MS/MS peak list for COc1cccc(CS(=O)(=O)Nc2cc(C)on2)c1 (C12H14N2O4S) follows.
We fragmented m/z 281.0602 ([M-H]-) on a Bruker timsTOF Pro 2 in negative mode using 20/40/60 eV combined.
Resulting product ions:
63.963=50, 96.033=2, 106.043=28, 121.066=16, 185.028=100, 281.060=29
CCS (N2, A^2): 159.7
